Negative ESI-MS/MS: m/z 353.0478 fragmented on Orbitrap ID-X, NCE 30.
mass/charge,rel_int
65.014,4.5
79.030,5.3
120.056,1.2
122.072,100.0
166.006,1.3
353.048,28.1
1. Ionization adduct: [M-H]-
2. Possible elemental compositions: C14H15ClN4O3S (-0.7 ppm), C14H21Cl2O4P (-1.1 ppm), C13H12F5N2O2P (-1.6 ppm), C11H13ClF2N4O5 (+2.3 ppm), C9H18ClF2N2O6P (-2.3 ppm); 77 CHNOPSFCl formulas within 5 ppm
3. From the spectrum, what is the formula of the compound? C14H15ClN4O3S
4. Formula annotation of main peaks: 122.072 C6H8N3-; 79.030 C4H3N2-; 65.014 C3HN2-
5. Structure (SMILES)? Cc1ccc(Cl)cc1NC(=O)c1cc2n(n1)CCN(C)S2(=O)=O
